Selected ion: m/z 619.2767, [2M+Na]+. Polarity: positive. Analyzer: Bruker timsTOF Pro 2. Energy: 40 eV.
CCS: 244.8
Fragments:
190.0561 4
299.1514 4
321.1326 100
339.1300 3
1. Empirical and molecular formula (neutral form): C16H18N4O2
